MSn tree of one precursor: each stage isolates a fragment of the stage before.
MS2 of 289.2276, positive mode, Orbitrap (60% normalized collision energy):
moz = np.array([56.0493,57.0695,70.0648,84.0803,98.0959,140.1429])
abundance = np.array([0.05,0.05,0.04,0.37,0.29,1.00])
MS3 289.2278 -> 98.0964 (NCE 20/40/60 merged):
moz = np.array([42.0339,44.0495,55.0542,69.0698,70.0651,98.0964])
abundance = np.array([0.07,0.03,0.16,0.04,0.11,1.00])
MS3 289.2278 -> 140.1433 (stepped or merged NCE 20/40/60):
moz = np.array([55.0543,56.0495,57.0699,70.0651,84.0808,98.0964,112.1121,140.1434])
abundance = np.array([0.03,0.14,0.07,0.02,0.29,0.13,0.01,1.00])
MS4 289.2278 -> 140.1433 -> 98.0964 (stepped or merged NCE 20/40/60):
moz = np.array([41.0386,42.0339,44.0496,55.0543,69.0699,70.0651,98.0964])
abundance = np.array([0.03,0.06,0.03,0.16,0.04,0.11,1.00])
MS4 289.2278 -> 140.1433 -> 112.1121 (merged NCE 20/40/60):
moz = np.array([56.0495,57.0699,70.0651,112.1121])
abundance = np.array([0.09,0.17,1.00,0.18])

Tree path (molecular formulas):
C18H29N2O+ -(C12H17NO)-> C6H12N+
C18H29N2O+ -(C9H11NO)-> C9H18N+ -(C3H6)-> C6H12N+
C18H29N2O+ -(C9H11NO)-> C9H18N+ -(C2H4)-> C7H14N+
{"adduct": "[M+H]+", "formula": "C18H28N2O", "smiles": "CCCCN1CCCCC1C(=O)Nc1c(C)cccc1C", "name": "Levobupivacaine"}
